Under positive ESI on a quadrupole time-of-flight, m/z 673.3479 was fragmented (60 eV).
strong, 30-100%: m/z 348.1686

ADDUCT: [2M+Na]+
NEUTRAL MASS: 325.1790
FORMULA: C19H23N3O2
FRAGMENTS: 348.1686 C19H23N3NaO2+
